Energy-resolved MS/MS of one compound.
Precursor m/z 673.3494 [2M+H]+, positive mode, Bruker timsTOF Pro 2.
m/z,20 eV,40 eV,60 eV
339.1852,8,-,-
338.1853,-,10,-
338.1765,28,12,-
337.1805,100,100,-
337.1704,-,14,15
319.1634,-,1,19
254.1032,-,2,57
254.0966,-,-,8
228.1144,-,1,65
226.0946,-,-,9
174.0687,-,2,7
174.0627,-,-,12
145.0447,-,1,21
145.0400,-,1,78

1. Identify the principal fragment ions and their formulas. 228.1144 C13H14N3O+, 145.0400 C8H5N2O+
2. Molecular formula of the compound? C18H20N6O
3. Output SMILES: Cc1ccc(NC2CCN(C(=O)c3cn4ccccc4n3)CC2)nn1
